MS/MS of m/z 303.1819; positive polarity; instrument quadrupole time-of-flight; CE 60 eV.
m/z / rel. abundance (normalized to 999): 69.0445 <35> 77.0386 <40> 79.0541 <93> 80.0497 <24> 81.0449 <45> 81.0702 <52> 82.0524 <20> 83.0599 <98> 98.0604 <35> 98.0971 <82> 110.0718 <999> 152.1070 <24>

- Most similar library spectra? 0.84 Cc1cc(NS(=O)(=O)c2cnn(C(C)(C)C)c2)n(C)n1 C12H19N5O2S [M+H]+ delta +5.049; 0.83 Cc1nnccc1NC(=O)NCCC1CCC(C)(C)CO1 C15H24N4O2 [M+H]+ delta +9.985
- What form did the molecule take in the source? [M+H]+
- Candidate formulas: C16H22N4O2 (+1.2 ppm), C11H25F3N4S (-1.9 ppm), C16H30OS2 (+2.7 ppm); 15 CHNOPSFCl formulas within 10 ppm
- Write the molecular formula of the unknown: C16H22N4O2
- For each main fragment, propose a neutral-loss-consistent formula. 110.0718 C5H8N3+; 83.0599 C4H7N2+; 79.0541 C6H7+
- Please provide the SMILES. Cn1cc(N2CC(C(=O)N3CC(C4CC4)C3)CCC2=O)cn1
